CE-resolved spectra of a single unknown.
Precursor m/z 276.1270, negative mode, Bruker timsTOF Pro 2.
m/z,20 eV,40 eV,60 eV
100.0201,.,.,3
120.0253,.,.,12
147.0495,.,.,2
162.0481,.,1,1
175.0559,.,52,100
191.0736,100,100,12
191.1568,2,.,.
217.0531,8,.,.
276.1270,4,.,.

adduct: [M-H]-
fragments: 191.0736 C9H8FN4-
formula: C13H16FN5O
smiles: CC(C)NC(=O)NCc1nc(-c2ccc(F)cc2)n[nH]1
name: 1-{[3-(4-fluorophenyl)-1H-1,2,4-triazol-5-yl]methyl}-3-(propan-2-yl)urea
